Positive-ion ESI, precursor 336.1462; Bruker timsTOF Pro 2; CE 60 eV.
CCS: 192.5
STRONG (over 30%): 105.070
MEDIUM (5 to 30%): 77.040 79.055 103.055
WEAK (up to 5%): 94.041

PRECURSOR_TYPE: [M+H]+. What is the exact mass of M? 335.1382. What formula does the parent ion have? C18H18N5O2+. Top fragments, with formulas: 105.070 C8H9+, 103.055 C8H7+, 79.055 C6H7+, 77.040 C6H5+. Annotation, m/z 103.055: C8H7+. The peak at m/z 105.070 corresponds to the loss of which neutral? C10H9N5O2. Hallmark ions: 77.040 = phenyl. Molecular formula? C18H17N5O2. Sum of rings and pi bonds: 13. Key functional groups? amide, aniline nitrogen, benzene ring, pyridine. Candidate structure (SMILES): c1(N)nccnc1C(=O)Nc1cccn(Cc2ccc(C)cc2)c1=O. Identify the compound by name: 3-amino-N-{1-[(4-methylphenyl)methyl]-2-oxo-1,2-dihydropyridin-3-yl}pyrazine-2-carboxamide.
